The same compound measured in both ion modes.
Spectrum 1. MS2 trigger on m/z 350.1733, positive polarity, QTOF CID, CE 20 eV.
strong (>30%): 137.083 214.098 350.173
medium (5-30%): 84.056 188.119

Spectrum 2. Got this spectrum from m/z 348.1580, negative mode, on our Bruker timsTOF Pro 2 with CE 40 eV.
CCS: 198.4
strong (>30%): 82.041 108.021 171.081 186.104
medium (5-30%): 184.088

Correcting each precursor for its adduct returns 349.1660 from 350.1733 as [M+H]+, 349.1653 from 348.1580 as [M-H]-.
Give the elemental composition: C18H19N7O
Which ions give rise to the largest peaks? from the [M+H]+ precursor, 214.098 C12H12N3O+; 188.119 C11H14N3+; 137.083 C6H9N4+; 84.056 C3H6N3+
Identify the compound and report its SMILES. n1c(NC(=O)Nc2cc(-c3ccccc3C)nn2C)ccn1CCC#N
